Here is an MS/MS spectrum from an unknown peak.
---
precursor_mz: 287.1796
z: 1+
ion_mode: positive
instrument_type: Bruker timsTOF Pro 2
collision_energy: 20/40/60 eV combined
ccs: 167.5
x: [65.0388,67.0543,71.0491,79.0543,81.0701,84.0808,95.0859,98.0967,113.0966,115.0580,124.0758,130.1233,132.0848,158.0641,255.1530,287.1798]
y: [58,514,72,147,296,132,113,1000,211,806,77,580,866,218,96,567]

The [M+H]+ assignment implies a neutral mass of 287.1796 - 1.0073 = 286.1723 Da.
Candidate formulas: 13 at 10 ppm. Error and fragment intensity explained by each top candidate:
C14H26N2O2S +2.9 ppm, 100%
C7H23FN8OS +8.3 ppm, 73%
C9H24F2N6S -9.8 ppm, 54%
Consensus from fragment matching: C14H26N2O2S (+2.9 ppm error, RDBE 3).
Key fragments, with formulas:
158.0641 C7H12NOS+, loss of C7H15NO
132.0848 C6H14NS+, loss of C8H13NO2
130.1233 C7H16NO+, loss of C7H11NOS
115.0580 C6H11S+, loss of C8H16N2O2
98.0967 C6H12N+, loss of C8H15NO2S
81.0701 C6H9+, loss of C8H18N2O2S
67.0543 C5H7+, loss of C9H20N2O2S
Candidate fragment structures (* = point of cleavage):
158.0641 *C(=O)NC1CCCC1SC
132.0848 *NC1CCCC1SC
130.1233 *NCC1(CCOC)CC1
115.0580 *C1CCCC1SC
The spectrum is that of 3-{[1-(2-methoxyethyl)cyclopropyl]methyl}-1-[2-(methylsulfanyl)cyclopentyl]urea, C14H26N2O2S, SMILES COCCC1(CNC(=O)NC2CCCC2SC)CC1.
